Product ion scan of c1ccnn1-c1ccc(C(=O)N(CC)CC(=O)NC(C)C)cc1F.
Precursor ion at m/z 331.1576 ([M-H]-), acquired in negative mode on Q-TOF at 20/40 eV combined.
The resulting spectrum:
94.044 5
141.045 4
141.048 16
141.071 3
161.052 4
163.117 4
218.071 5
246.103 100
Collision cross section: 182.4
